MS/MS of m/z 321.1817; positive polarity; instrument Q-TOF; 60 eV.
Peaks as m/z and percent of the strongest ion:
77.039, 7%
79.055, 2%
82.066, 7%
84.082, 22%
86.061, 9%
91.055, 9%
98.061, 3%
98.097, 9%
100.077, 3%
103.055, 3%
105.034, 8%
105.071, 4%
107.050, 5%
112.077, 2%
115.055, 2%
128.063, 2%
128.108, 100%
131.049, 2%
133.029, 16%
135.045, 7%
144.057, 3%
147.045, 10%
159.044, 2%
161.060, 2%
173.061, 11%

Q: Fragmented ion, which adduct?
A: [M+H]+
Q: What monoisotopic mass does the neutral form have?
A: 320.1736
Q: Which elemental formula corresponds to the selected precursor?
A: C17H25N2O4+
Q: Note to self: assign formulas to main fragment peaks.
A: 173.061 C11H9O2+; 147.045 C9H7O2+; 133.029 C8H5O2+; 128.108 C7H14NO+; 98.097 C6H12N+; 91.055 C7H7+; 86.061 C4H8NO+; 84.082 C5H10N+
Q: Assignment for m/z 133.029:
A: C8H5O2+
Q: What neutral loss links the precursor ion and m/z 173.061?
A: C6H16N2O2
Q: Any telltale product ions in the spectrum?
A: 105.034 = benzoyl; 91.055 = benzyl/tropylium; 77.039 = phenyl
Q: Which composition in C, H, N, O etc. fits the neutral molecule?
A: C17H24N2O4
Q: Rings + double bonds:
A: 7
Q: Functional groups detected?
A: carboxylic acid, tertiary amine, benzene ring, morpholine
Q: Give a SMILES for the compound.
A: CC(CN1CCOCC1)N1CCOc2c(cccc2C(=O)O)C1
